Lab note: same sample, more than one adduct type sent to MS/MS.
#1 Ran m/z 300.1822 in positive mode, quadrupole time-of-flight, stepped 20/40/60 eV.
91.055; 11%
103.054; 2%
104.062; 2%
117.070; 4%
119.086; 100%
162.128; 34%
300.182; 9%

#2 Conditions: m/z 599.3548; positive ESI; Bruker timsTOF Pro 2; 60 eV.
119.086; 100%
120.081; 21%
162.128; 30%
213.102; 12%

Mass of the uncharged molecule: 299.1749 from 300.1822 as [M+H]+, 299.1738 from 599.3548 as [2M+H]+.
Q: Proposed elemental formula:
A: C16H21N5O
Q: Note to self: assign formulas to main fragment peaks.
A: from the [2M+H]+ precursor, 162.128 C11H16N+, 119.086 C9H11+
Q: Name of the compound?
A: 3-({[(2,5-dimethylphenyl)methyl](methyl)amino}methyl)-5H,6H,7H,8H-[1,2,4]triazolo[4,3-a]pyrazin-8-one
Q: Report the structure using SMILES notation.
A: Cc1ccc(C)c(CN(C)Cc2nnc3n2CCNC3=O)c1
